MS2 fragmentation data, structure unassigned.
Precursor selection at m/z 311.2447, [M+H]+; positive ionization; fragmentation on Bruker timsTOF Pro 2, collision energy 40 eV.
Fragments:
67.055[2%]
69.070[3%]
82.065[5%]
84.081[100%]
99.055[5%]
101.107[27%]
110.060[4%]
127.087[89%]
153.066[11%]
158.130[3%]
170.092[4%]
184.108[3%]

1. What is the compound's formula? C16H30N4O2
2. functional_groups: urea, piperidine, long alkyl chain
3. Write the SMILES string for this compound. CNC(=O)NC1CCN(C(=O)NC2CCCCCCC2)CC1
